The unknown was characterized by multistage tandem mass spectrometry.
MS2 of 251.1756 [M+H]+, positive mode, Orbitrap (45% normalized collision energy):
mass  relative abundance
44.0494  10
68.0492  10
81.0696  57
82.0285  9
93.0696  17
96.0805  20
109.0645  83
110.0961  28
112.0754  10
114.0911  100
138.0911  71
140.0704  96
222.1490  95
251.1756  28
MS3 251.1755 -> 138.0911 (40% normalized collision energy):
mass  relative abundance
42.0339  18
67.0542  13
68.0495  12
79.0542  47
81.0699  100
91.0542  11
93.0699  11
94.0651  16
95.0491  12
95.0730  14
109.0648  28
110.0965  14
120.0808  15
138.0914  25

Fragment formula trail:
C14H23N2O2+ -(C6H11NO)-> C8H12NO+
1. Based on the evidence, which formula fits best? C14H22N2O2
2. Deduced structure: O=C(C1CC12CCNCC2)N1CC2CCC(C1)O2
